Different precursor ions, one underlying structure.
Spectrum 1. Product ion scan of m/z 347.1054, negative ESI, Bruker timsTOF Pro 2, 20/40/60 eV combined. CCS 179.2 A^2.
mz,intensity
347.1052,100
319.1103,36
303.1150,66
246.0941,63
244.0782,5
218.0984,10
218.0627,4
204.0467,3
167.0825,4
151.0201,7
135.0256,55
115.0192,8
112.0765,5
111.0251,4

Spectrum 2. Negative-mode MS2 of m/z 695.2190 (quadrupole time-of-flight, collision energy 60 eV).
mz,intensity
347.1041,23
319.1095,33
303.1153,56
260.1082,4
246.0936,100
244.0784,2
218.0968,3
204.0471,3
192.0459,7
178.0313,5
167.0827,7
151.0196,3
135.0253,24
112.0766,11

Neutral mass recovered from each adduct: 348.1127 from 347.1054 as [M-H]-, 348.1131 from 695.2190 as [2M-H]-.
Formula: C17H17FN2O5
Fragments: from the [2M-H]- precursor, 319.1095 C16H16FN2O4-, 303.1153 C16H16FN2O3-, 246.0936 C14H13FNO2-, 135.0253 C8H4FO-, 112.0766 C6H10NO-
Smiles: CNC(=O)C1CCC(C(=O)O)N(C(=O)c2coc3ccc(F)cc23)C1
Name: (2S,5S)-1-(5-fluoro-1-benzofuran-3-carbonyl)-5-(methylcarbamoyl)piperidine-2-carboxylic acid
